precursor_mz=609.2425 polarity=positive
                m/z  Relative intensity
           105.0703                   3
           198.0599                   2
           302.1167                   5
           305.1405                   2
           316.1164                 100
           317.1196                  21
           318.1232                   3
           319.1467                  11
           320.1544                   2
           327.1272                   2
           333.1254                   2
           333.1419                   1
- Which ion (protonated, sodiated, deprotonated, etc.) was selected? [2M+Na]+
- Chemical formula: C15H19NO5
- Peak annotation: 316.1164 C15H19NNaO5+
- Resolved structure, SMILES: CC(CNC(=O)c1ccc2c(c1)OCCCO2)CC(=O)O
- What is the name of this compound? 4-[(3,4-dihydro-2H-1,5-benzodioxepin-7-yl)formamido]-3-methylbutanoic acid
- Instrument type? Bruker timsTOF Pro 2
- Collision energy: stepped 20/40/60 eV
- CCS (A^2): 242.2
